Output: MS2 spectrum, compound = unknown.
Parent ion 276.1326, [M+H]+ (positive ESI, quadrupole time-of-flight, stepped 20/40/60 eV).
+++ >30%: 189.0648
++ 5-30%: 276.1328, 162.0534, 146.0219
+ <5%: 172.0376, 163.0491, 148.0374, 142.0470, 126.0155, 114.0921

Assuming [M+H]+, what neutral mass results? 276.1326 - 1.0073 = 275.1253 Da.
Q: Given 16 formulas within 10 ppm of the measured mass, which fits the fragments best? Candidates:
C12H16F3N3O +2.8 ppm, 100%
C10H21N5S2 +5.4 ppm, 97%
C9H17N5O5 +8.6 ppm, 100%
On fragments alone C12H16F3N3O and C9H17N5O5 are a draw. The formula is C12H16F3N3O (+2.8 ppm, RDBE 5).
Breaking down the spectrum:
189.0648 C8H8F3N2+, loss of morpholine (C4H9NO)
163.0491 C6H6F3N2+, loss of C6H11NO
146.0219 C6H3F3N+, loss of C6H14N2O
126.0155 C6H2F2N+, loss of C6H15FN2O
Fragments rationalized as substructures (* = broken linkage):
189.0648 *CCNc1ccc(C(F)(F)F)cn1
163.0491 *Nc1ccc(C(F)(F)F)cn1
146.0219 *c1ccc(C(F)(F)F)cn1
All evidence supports C12H16F3N3O with the connectivity FC(F)(F)c1ccc(NCCN2CCOCC2)nc1.
